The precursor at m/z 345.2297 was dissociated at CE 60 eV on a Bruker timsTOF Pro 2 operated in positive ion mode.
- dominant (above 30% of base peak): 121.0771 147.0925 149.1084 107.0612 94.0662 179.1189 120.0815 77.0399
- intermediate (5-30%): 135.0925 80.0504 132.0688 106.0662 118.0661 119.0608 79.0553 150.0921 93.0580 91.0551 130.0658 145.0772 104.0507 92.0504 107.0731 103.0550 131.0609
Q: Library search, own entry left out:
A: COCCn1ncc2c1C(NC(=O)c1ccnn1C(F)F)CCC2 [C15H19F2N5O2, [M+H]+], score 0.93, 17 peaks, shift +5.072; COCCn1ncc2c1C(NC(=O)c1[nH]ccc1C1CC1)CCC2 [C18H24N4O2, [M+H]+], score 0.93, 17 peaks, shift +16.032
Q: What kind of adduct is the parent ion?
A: [M+H]+
Q: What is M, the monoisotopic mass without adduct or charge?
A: 344.2212
Q: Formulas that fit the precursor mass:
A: C17H33N2O3P (-1.3 ppm), C19H28N4O2 (+3.5 ppm), C9H26F2N10O2 (+4.6 ppm), C14H28F4N4O (+7.3 ppm), C16H29F5N2 (-7.7 ppm); 21 CHNOPSFCl formulas within 10 ppm
Q: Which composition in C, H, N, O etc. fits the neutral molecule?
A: C19H28N4O2
Q: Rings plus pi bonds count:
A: 8
Q: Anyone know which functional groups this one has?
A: amide, methoxy, pyrazole
Q: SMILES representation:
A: CC(C)Cc1c[nH]c(C(=O)NC2CCCc3cnn(CCOC)c32)c1
